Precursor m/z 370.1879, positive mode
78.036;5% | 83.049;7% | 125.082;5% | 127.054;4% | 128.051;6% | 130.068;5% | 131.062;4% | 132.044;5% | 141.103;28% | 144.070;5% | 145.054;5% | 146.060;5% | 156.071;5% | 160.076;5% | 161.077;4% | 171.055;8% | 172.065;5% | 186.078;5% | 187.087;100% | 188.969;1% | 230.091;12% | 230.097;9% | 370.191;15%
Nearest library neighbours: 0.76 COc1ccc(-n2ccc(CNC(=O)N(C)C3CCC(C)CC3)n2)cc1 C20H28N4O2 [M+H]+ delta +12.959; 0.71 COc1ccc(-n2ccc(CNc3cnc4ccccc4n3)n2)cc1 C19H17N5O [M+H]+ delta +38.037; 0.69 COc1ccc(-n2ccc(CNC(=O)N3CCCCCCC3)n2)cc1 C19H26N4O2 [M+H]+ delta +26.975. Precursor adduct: [M+H]+. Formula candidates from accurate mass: C11H25ClFN9O2 (+0.7 ppm), C19H23N5O3 (+1.4 ppm), C11H27N7O5S (+3.2 ppm); 52 CHNOPSFCl formulas within 10 ppm. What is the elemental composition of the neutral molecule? C19H23N5O3. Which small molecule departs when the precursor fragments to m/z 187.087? C8H13N3O2. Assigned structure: COc1ccc(-n2ccc(CNC(=O)N3CCC4(CNC(=O)C4)C3)n2)cc1. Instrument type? Bruker timsTOF Pro 2. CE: stepped 20/40/60 eV. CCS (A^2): 193.3.
